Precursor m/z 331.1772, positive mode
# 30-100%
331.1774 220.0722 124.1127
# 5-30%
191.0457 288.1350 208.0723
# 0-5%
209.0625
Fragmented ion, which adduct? [M+H]+
State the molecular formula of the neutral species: C17H22N4O3
What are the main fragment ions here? 220.0722 C10H10N3O3+; 191.0457 C9H7N2O3+; 124.1127 C8H14N+
Structure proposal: c12c(C(=O)N3CCC34CCN(C)CC4)c(C)oc1ncn(C)c2=O
Instrument: Bruker timsTOF Pro 2
Collision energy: 20 eV
Collision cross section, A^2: 176.1
